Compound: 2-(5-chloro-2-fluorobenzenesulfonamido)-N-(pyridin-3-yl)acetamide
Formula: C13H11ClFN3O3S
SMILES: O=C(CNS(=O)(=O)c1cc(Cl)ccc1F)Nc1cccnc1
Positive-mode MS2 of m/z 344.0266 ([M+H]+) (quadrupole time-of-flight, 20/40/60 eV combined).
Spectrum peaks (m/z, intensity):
95.0609 27%
107.0611 10%
121.0403 45%
128.9908 15%
156.9971 5%
192.9528 20%
221.9795 6%
344.0278 100%
